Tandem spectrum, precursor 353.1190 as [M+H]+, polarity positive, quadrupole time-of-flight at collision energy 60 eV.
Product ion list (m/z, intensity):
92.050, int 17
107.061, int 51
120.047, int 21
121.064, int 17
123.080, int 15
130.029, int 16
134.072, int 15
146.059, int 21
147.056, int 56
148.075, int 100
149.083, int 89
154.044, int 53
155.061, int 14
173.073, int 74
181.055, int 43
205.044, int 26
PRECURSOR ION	C17H17N6OS+
FRAGMENTS	205.044 C10H9N2OS+, 181.055 C7H9N4S+, 173.073 C10H9N2O+, 149.083 C7H9N4+, 147.056 C8H7N2O+
FORMULA	C17H16N6OS
RDBE	13
SMILES	Cc1cc(C)n2nc(SC(C)c3nc4ccccc4c(=O)[nH]3)nc2n1
